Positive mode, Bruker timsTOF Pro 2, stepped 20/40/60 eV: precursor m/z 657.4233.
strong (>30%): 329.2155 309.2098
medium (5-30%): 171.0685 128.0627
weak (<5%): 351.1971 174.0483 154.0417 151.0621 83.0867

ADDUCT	[2M+H]+
FORMULA	C16H26F2N4O
SMILES	CC1(C)C(C)CCC1(C)CNC(=O)Nc1cnn(C)c1C(F)F
NAME	1-[5-(difluoromethyl)-1-methyl-1H-pyrazol-4-yl]-3-{[(1R,3S)-1,2,2,3-tetramethylcyclopentyl]methyl}urea
